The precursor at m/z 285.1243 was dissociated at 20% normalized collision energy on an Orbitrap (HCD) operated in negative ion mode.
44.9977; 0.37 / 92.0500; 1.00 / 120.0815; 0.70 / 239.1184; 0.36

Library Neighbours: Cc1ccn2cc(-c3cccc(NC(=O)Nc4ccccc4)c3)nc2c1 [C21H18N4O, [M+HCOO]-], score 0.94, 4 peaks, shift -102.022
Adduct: [M+HCOO]-
Formula: C15H16N2O
Neutral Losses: CH2O2 (formic acid from the adduct) to 239.1184
Class: Benzene and substituted derivatives / N-phenylureas
Smiles: CCc1ccc(NC(=O)Nc2ccccc2)cc1
Name: INH14
